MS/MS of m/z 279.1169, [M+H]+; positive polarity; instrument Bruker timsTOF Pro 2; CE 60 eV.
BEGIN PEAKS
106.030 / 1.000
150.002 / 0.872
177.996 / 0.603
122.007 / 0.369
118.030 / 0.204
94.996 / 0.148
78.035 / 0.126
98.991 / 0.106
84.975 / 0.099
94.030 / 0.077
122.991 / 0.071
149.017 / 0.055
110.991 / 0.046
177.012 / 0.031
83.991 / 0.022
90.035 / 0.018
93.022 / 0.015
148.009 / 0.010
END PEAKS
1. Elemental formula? C14H18N2O2S
2. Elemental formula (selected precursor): C14H19N2O2S+
3. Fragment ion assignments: 177.996 C8H4NO2S+; 177.012 C8H5N2OS+; 150.002 C7H4NOS+; 149.017 C7H5N2S+; 122.007 C6H4NS+
4. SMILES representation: c1(C(=O)N(C(C)C)C(C)C)csc(-c2ccoc2)n1
